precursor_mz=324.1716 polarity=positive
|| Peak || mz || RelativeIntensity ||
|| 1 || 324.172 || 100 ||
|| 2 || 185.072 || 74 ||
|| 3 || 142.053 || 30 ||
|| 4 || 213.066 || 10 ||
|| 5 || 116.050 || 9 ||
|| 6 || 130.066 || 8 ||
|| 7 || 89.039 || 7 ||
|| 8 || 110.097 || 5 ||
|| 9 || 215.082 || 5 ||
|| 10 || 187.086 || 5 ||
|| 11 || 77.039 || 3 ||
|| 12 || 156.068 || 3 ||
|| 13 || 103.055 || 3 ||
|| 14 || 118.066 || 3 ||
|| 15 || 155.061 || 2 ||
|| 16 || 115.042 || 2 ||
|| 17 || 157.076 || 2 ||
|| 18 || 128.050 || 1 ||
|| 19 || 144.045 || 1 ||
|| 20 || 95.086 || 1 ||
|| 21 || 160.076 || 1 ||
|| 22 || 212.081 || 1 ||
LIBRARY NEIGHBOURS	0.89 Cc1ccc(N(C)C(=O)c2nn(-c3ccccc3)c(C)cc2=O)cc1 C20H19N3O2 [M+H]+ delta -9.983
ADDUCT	[M+H]+
CANDIDATE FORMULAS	C9H22FN9OS (-2.7 ppm), C19H21N3O2 (+2.9 ppm), C11H22F5N3O2 (+3.4 ppm), C14H27FNO4P (-5.7 ppm); 28 CHNOPSFCl formulas within 10 ppm
FORMULA	C19H21N3O2
FRAGMENTS	215.082 C12H11N2O2+; 213.066 C12H9N2O2+; 185.072 C11H9N2O+; 142.053 C9H6N2+; 110.097 C7H12N+
DIAGNOSTIC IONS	77.039 = phenyl
SMILES	C1C2CCCC2CN1C(=O)c1nn(-c2ccccc2)c(C)cc1=O
INSTRUMENT	Bruker timsTOF Pro 2
COLLISION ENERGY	stepped 20/40/60 eV
CCS	176.9
